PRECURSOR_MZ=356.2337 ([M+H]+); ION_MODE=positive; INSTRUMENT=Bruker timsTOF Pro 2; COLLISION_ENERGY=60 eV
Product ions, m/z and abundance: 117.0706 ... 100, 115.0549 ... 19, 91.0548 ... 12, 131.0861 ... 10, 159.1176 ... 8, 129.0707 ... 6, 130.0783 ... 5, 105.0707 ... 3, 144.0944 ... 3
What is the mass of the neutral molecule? 355.2260
PRECURSOR_FORMULA: C21H30N3O2+
Key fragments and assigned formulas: 117.0706 C9H9+, 115.0549 C9H7+, 91.0548 C7H7+
What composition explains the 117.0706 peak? C9H9+
Name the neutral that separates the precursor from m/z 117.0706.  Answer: C12H21N3O2
Which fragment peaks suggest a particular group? 91.0548 = benzyl/tropylium
What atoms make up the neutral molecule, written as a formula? C21H29N3O2
IHD? 9
Which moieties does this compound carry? amide, benzene ring
Annotation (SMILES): CC(C)c1noc(CCCC(=O)NC2c3ccccc3CCC2(C)C)n1
